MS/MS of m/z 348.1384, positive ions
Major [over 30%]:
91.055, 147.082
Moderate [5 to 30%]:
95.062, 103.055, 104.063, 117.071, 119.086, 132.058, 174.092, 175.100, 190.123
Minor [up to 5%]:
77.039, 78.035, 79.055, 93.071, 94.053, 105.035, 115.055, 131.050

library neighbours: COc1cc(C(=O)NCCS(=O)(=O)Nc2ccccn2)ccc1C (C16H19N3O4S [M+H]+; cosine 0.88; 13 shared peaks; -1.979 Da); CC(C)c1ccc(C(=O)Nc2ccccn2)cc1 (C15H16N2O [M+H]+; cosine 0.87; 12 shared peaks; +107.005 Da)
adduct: [M+H]+
formula: C17H21N3O3S
fragments: 147.082 C10H11O+, 119.086 C9H11+, 91.055 C7H7+
diagnostic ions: 91.055 = benzyl/tropylium; 77.039 = phenyl
rdbe: 9
smiles: CC(C)c1ccc(C(=O)NCCS(=O)(=O)Nc2ccccn2)cc1
instrument: Bruker timsTOF Pro 2
collision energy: 60 eV
ccs: 187.5
